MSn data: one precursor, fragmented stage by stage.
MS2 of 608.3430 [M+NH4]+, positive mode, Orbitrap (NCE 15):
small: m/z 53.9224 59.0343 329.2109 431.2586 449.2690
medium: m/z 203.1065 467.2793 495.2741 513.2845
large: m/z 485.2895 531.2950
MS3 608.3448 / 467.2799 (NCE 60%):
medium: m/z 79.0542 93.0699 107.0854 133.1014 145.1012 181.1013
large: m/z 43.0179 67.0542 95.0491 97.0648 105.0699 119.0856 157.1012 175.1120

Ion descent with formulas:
C32H50NO10+, minus C3H11NO5 gives C29H39O5+
Q: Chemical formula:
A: C32H46O10
Q: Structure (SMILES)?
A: CC(=O)OC(C)(C)C=CC(=O)C(C)(O)C1C(O)CC2(C)C3CC=C(C(C)(C)C(=O)O)C(CC(=O)O)C3(C)C(=O)CC12C
